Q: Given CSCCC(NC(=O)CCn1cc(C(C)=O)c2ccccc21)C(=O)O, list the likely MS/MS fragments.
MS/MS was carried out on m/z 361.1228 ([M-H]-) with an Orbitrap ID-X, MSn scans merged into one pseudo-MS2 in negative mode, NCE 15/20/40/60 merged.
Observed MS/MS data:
{"mz_values": [158.060, 46.996, 202.053, 116.050, 154.050, 110.061, 96.045, 115.042],
 "intensity_values": [1000, 679, 468, 407, 258, 100, 62, 50]}
